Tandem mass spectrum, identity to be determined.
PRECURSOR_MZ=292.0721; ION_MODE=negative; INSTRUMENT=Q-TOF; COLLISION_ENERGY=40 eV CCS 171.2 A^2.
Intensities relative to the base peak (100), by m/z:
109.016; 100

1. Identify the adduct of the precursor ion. [M-H]-
2. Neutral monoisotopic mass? 293.0792
3. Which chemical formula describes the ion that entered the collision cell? C11H11ClN7O-
4. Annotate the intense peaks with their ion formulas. 109.016 C3HN4O-
5. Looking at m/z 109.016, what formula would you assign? C3HN4O-
6. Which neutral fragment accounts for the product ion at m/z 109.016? C8H10ClN3
7. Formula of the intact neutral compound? C11H12ClN7O
8. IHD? 9
9. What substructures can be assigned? amide; pyrrolidine; pyrimidine; aryl chloride
10. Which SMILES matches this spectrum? O=C(Nc1nnc[nH]1)c1nc(N2CCCC2)ncc1Cl
